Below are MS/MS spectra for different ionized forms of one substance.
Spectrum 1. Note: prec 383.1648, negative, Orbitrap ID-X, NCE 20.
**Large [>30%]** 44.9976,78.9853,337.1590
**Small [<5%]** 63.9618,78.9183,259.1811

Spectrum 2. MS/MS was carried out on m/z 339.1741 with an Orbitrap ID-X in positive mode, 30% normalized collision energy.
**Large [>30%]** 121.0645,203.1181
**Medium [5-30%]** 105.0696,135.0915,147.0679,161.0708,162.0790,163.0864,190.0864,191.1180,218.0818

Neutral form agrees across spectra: 338.1666 from 383.1648 as [M+HCOO]-; 338.1668 from 339.1741 as [M+H]+.
Molecular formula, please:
C17H26N2O3S
Which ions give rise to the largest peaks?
from the [M+H]+ precursor, 203.1181 C12H15N2O+, 147.0679 C9H9NO+, 135.0915 C8H11N2+, 121.0645 C8H9O+, 105.0696 C8H9+
Report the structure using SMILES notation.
CC(NC(=O)CN(C1CCCCC1)S(C)(=O)=O)c1ccccc1
